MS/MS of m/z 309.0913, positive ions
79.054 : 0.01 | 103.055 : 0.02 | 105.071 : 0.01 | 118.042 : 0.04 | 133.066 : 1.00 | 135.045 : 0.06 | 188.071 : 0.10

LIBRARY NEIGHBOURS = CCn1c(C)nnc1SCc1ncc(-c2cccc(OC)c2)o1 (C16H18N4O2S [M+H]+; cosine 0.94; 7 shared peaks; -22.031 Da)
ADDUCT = [M+H]+
NEUTRAL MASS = 308.0831
FORMULA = C14H16N2O4S
FRAGMENTS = 188.071 C11H10NO2+
NAME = 2-{[5-(4-methoxyphenyl)-1,3-oxazol-2-yl]methyl}-1lambda6,2-thiazolidine-1,1-dione
SMILES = O=S1(=O)CCCN1Cc1ncc(-c2ccc(OC)cc2)o1
INSTRUMENT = Bruker timsTOF Pro 2
COLLISION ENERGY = 40 eV
CCS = 171.6
